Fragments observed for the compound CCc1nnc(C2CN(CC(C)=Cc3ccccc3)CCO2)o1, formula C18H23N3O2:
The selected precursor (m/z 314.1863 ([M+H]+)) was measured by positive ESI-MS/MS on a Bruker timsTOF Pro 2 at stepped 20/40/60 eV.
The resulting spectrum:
strong (>30%): 91.0548 131.0865
medium (5-30%): 116.0625 129.0704
weak (<5%): 115.0549 184.1088 314.1877
